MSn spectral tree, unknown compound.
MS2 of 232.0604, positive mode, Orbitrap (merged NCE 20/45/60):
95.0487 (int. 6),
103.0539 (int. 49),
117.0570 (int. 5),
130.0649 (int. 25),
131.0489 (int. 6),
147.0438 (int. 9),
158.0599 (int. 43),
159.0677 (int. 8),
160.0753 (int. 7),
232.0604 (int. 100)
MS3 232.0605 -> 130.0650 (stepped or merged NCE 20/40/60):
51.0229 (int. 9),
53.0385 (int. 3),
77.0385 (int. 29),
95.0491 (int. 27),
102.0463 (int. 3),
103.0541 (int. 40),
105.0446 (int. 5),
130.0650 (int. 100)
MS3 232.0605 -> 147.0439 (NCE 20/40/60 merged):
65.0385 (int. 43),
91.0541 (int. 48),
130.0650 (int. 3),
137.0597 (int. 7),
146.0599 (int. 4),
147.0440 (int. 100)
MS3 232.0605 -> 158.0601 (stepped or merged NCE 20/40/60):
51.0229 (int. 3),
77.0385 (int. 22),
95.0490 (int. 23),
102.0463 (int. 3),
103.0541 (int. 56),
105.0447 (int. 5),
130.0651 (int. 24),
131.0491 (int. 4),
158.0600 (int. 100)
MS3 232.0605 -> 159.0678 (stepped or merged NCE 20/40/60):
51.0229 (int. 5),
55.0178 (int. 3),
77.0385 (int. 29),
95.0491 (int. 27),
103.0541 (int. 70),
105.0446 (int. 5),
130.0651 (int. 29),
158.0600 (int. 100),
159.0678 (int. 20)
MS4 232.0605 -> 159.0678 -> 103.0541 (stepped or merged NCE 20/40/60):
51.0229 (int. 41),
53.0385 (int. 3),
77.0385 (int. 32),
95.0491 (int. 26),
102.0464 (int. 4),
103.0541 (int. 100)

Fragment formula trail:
C12H10NO4+ -(C3H2O4)-> C9H8N+
C12H10NO4+ -(C2H2O3)-> C10H8NO+
C12H10NO4+ -(C2HO3)-> C10H9NO+ -(C2H2NO)-> C8H7+
Which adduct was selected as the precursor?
[M+H]+
Molecular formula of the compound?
C12H9NO4
Please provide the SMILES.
O=C(O)c1cc(-c2ccc3c(c2)CCO3)on1
